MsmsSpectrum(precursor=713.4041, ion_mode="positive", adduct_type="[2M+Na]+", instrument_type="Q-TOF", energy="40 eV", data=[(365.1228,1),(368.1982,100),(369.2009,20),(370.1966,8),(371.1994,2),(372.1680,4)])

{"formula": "C16H31N3O3S", "rdbe": "3"}
